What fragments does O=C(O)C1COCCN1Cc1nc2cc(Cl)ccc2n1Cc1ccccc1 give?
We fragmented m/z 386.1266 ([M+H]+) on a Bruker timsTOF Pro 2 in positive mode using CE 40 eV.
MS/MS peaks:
large [over 30%]: 255.069. medium [5 to 30%]: 253.054 220.100 144.066 116.071 91.055. small [up to 5%]: 240.045 219.092.
CCS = 190.3
